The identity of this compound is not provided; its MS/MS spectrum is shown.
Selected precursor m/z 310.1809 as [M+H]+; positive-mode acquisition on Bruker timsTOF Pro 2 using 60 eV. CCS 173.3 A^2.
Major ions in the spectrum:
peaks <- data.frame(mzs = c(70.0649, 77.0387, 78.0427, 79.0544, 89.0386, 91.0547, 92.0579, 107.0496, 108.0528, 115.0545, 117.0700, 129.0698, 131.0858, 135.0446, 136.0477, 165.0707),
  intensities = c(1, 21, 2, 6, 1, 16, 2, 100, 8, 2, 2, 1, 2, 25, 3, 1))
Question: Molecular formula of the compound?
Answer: C20H23NO2
Question: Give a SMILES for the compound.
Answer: O=C(O)c1ccc(CN2CCCC2CCc2ccccc2)cc1
